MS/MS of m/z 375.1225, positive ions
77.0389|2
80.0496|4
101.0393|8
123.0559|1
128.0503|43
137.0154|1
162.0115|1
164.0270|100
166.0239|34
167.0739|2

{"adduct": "[M+H]+", "neutral_mass": "374.1146", "formula": "C18H19ClN4O3", "smiles": "C1(OC)CC(c2nnc(C)o2)N(C(=O)Cn2ccc3ccc(Cl)cc32)C1", "instrument": "Bruker timsTOF Pro 2", "collision_energy": "60 eV", "ccs": "179.3"}
